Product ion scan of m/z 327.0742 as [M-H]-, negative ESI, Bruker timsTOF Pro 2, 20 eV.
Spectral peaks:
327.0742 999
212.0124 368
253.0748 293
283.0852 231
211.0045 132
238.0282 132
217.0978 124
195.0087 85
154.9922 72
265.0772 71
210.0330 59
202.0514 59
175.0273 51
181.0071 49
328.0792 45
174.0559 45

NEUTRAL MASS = 328.0826
NEUTRAL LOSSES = CO2 (carbon dioxide) to 283.0852
FORMULA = C14H17ClN2O5
GROUPS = carboxylic acid; amide; tertiary amine; benzene ring; aryl chloride
SMILES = c1(C(=O)N(CCN(C)C)CC(=O)O)cc(Cl)c2c(c1)OCO2
